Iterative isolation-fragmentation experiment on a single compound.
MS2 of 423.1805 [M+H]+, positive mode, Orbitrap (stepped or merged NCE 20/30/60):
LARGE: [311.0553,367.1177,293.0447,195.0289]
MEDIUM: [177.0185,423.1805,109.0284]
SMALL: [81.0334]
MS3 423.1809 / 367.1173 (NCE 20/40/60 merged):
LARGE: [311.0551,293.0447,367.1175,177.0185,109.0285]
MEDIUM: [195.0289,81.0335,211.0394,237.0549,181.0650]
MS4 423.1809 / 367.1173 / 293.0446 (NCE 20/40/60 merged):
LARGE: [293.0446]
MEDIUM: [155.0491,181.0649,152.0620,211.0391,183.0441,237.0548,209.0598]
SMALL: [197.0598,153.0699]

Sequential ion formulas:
C25H27O6+, minus C4H8 gives C21H19O6+, minus C4H10O gives C17H9O5+
{"formula": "C25H26O6", "smiles": "CC(C)=CCc1c(O)c(CC=C(C)C)c2occ(-c3ccc(O)cc3O)c(=O)c2c1O", "name": "8-prenylluteone"}
